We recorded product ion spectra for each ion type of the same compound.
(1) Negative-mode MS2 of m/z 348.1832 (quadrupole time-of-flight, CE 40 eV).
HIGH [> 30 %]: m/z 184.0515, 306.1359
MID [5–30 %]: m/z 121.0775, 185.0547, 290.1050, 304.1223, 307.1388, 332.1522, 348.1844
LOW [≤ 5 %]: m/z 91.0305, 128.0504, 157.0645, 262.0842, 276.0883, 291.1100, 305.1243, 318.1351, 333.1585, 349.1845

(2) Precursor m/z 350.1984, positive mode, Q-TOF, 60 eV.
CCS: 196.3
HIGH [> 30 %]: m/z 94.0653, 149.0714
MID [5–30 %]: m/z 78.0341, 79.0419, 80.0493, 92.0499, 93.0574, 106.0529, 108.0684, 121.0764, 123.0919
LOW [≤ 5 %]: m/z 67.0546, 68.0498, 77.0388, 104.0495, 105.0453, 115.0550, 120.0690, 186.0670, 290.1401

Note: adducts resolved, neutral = 349.1905 from 348.1832 as [M-H]-; 349.1911 from 350.1984 as [M+H]+.
1. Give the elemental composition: C20H23N5O
2. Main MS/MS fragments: from the [M-H]- precursor, 332.1522 C19H18N5O-; 306.1359 C17H16N5O-; 290.1050 C16H12N5O-; 184.0515 C10H6N3O-; 121.0775 C7H9N2-
3. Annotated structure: CC(C)n1nc(-c2ccccc2)cc1NC(=O)c1ccc(N(C)C)nc1
